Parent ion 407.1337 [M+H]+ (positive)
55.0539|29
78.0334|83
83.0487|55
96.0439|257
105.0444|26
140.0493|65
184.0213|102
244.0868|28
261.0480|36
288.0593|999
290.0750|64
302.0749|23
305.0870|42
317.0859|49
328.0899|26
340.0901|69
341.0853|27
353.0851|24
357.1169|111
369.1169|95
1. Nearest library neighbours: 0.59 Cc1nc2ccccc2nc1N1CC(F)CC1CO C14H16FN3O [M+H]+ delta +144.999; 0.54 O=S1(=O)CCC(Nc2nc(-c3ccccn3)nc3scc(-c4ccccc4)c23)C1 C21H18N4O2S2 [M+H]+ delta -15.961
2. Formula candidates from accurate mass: C22H19FN4OS (+0.2 ppm), C18H22ClF3N2O3 (-1.7 ppm), C20H26Cl2F2O2 (-3.4 ppm), C15H23ClF4N2O4 (-4.5 ppm); 92 CHNOPSFCl formulas within 5 ppm
3. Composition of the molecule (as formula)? C22H19FN4OS
4. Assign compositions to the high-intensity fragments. 357.1169 C21H17N4S+, 288.0593 C17H10N3S+, 96.0439 C5H6NO+
5. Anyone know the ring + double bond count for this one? 15
6. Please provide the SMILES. OCC1(F)CCN(c2nc(-c3ccccn3)nc3scc(-c4ccccc4)c23)C1
7. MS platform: Orbitrap ID-X
8. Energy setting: NCE 60%
